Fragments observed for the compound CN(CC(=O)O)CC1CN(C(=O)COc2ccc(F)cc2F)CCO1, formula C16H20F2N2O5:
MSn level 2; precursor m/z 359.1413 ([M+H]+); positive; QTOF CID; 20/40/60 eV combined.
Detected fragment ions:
ProductMz, I(rel)
70.0648, 2
74.0599, 6
82.0650, 4
86.0596, 2
95.0292, 2
100.0759, 6
102.0552, 13
112.0761, 2
113.0197, 3
115.0356, 4
128.0711, 29
141.0785, 3
143.0307, 8
270.0941, 5
313.1347, 9
359.1418, 100
Collision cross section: 176.5
